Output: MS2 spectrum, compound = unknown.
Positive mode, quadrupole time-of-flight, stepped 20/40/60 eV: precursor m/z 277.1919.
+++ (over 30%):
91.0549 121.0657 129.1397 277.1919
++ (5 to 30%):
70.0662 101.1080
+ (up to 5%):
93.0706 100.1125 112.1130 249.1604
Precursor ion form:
[M+H]+
Which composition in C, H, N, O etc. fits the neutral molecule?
C16H24N2O2
Structure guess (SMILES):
N1CCC(N(CCC)C(=O)Cc2ccccc2OC)C1
